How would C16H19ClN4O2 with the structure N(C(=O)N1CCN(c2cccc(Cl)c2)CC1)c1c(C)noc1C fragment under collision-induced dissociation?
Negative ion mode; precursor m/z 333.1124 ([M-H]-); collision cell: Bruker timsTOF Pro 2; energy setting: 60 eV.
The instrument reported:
Tall (> 30 %) | 98.025, 123.019 [C5H3N2O2-]
Medium (5–30 %) | 68.997, 96.032, 109.041 [C5H5N2O-], 110.049, 126.015, 138.043, 140.025, 166.044 [C9H9ClN-]
Short (≤ 5 %) | 96.010, 139.052 [C6H7N2O2-]
CCS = 185.2
